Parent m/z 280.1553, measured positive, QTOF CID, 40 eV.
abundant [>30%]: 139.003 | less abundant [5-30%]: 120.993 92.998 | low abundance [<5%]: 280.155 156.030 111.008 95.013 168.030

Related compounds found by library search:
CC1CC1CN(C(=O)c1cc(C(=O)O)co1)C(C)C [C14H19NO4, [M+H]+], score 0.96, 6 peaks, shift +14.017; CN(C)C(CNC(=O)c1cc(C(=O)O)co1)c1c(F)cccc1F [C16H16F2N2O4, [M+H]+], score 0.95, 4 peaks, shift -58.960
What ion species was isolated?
[M+H]+
Q: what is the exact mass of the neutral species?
279.1471
So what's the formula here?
C15H21NO4
Connectivity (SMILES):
CCC(CC)C1CCN(C(=O)c2cc(C(=O)O)co2)C1
